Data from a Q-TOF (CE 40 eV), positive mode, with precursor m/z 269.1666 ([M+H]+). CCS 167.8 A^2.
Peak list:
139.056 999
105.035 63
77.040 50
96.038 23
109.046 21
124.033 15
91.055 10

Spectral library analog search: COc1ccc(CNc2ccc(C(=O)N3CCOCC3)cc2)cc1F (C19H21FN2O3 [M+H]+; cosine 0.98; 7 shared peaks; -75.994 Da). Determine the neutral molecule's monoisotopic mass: 268.1587. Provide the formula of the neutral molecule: C14H21FN2O2. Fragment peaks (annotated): 139.056 C8H8FO+. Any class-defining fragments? 109.046 = fluorobenzyl. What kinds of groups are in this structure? alcohol; methoxy; tertiary amine; benzene ring; piperazine; aryl fluoride. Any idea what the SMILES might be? COc1ccc(CN2CCN(CCO)CC2)cc1F.
